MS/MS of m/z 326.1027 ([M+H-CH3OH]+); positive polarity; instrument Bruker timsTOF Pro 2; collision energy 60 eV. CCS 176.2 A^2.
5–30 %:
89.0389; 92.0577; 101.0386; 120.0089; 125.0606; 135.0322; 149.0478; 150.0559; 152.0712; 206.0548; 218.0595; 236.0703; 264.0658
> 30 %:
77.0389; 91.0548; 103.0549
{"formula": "C19H19NO6", "precursor_ion": "C18H16NO5+", "fragments": "264.0658 C16H10NO3+; 150.0559 C8H8NO2+; 103.0549 C8H7+; 91.0548 C7H7+; 77.0389 C6H5+", "smiles": "COC(=O)c1cc(OC)c(OC)cc1NC(=O)C1Cc2ccccc2O1"}
